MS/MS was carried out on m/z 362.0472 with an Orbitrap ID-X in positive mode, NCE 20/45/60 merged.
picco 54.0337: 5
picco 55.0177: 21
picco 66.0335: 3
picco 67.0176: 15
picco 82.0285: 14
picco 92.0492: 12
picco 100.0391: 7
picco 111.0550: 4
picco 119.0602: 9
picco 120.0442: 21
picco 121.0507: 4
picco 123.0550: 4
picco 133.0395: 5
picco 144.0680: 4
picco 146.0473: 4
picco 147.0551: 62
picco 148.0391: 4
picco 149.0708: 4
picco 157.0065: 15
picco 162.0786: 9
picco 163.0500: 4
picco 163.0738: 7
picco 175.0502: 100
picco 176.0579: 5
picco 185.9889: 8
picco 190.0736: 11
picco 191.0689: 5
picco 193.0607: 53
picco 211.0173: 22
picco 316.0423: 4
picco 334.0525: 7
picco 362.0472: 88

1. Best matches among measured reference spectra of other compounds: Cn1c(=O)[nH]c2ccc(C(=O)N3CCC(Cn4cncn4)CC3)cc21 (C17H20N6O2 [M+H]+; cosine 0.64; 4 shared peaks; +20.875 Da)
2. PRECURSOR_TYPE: [M+H]+
3. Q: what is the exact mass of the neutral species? 361.0402
4. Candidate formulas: C9H11ClF3N5O5 (-0.4 ppm), C12H15N3O6S2 (-0.8 ppm), C18H10F3NO2S (+4.1 ppm), C11H10F6N3O2P (-4.3 ppm), C12H10ClF6N3O (-4.8 ppm); 68 CHNOPSFCl formulas within 5 ppm
5. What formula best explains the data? C12H15N3O6S2
6. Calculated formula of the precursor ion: C12H16N3O6S2+
7. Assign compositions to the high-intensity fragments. 211.0173 C8H7N2O3S+; 175.0502 C9H7N2O2+; 147.0551 C8H7N2O+
8. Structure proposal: CS(=O)(=O)CCNS(=O)(=O)c1ccc(N2C(=O)CCC2=O)nc1
